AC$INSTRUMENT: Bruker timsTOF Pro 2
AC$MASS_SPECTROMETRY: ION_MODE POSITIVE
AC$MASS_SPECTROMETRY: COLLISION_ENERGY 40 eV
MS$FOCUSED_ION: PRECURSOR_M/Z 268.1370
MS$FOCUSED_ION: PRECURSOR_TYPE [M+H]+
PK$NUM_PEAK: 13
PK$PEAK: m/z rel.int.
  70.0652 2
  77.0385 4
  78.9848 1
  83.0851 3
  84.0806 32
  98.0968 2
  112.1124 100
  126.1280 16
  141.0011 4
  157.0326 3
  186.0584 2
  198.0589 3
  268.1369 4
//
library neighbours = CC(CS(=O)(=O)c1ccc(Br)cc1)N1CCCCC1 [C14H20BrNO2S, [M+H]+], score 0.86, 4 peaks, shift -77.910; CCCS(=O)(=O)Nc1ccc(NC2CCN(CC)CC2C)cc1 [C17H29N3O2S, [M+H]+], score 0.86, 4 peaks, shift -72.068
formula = C14H21NO2S
fragments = 141.0011 C6H5O2S+; 126.1280 C8H16N+; 112.1124 C7H14N+; 84.0806 C5H10N+; 77.0385 C6H5+
rdbe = 5
groups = sulfone; tertiary amine; benzene ring; piperidine
smiles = CC1CCCCN1CCS(=O)(=O)c1ccccc1
